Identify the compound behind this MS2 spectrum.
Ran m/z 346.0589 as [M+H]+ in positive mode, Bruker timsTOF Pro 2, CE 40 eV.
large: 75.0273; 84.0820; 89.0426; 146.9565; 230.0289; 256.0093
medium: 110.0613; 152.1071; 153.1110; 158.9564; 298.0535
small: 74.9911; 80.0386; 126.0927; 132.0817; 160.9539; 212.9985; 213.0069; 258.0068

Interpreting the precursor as [M+H]+ gives M = 346.0589 - 1.0073, i.e. 345.0516 Da.
Allowing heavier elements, C13H20BrN3OS fits at +1.7 ppm (RDBE 5).
With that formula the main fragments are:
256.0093 C9H11BrN3O+, loss of C4H10S
230.0289 C8H13BrN3+, loss of C5H8OS
89.0426 C4H9S+, loss of C9H12BrN3O
84.0820 C5H10N+, loss of C8H11BrN2OS; tetrahydropyridinium (piperidine type)
75.0273 C3H7S+, loss of C10H14BrN3O
Fragment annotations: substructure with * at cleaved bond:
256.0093 *C(=O)N1CCC(n2cc(Br)cn2)CC1
230.0289 *N1CCC(n2cc(Br)cn2)CC1
89.0426 *CC(C)SC
84.0820 *C1CCN(*)CC1
It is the C13H20BrN3OS compound drawn as CSC(C)CC(=O)N1CCC(n2cc(Br)cn2)CC1.
